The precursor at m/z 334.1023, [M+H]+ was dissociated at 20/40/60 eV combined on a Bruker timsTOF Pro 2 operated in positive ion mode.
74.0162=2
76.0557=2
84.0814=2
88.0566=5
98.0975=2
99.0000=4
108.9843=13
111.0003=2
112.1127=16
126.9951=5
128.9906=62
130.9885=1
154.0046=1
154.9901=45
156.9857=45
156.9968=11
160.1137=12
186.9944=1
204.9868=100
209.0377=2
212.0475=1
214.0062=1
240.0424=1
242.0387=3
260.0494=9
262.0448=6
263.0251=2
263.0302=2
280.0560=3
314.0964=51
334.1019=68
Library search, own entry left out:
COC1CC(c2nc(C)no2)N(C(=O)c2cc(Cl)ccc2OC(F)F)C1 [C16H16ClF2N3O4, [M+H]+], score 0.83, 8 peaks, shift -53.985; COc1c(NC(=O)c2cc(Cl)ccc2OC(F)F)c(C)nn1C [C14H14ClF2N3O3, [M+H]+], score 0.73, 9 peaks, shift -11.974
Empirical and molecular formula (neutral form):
C15H18ClF2NO3
Which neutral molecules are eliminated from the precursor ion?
FH (hydrogen fluoride) to 314.0964
Output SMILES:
CCC1CN(C(=O)c2cc(Cl)ccc2OC(F)F)CCCO1
